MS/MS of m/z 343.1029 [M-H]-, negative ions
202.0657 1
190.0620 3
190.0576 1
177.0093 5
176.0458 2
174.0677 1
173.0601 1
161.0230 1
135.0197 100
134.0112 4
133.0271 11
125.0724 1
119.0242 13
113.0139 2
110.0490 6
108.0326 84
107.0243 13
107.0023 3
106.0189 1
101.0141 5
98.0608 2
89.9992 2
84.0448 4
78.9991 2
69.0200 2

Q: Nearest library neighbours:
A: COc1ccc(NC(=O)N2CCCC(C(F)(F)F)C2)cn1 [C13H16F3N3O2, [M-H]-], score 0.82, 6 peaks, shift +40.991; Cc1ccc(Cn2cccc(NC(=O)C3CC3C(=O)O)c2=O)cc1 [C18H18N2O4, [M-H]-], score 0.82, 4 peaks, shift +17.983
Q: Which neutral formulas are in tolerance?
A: C14H15F3N4O3 (+1.6 ppm), C12H17F5N4S (+2.2 ppm), C11H19ClF6N2O (+3.4 ppm), C9H13F5N8O (-8.9 ppm); 81 CHNOPSFCl formulas within 10 ppm
Q: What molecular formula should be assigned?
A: C14H15F3N4O3
Q: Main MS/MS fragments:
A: 177.0093 C8H2FN2O2-; 135.0197 C6H3N2O2-; 134.0112 C6H2N2O2-; 119.0242 C6H3N2O-; 110.0490 C5H6N2O-; 108.0326 C5H4N2O-; 107.0243 C5H3N2O-; 101.0141 C6HN2-
Q: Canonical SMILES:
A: Cc1noc(C)c1N(C)C(=O)Nc1ccc(OCC(F)(F)F)nc1
Q: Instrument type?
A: Bruker timsTOF Pro 2
Q: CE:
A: 60 eV
Q: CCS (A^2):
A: 180.8
